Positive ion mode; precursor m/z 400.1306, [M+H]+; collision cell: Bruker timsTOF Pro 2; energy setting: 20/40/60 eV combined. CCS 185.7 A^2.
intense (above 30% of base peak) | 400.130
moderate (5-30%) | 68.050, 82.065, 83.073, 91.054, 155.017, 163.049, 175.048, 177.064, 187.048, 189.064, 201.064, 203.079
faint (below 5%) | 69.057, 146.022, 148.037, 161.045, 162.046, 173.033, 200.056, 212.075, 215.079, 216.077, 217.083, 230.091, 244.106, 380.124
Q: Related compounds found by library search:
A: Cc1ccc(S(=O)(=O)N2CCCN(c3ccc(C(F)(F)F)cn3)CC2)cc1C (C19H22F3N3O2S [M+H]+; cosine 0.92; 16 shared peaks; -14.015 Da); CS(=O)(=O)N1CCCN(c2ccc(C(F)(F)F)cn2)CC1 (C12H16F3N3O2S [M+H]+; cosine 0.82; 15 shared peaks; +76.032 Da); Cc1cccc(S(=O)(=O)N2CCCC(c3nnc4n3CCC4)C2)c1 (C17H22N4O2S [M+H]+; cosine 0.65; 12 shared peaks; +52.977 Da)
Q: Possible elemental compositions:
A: C18H20F3N3O2S (+1.2 ppm), C10H24F2N3O9P (+3.8 ppm), C10H22ClN9O4S (+7.3 ppm); 153 CHNOPSFCl formulas within 10 ppm
Q: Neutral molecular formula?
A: C18H20F3N3O2S
Q: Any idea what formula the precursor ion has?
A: C18H21F3N3O2S+
Q: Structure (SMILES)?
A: Cc1ccc(S(=O)(=O)N2CCCN(c3ccc(C(F)(F)F)cn3)CC2)cc1
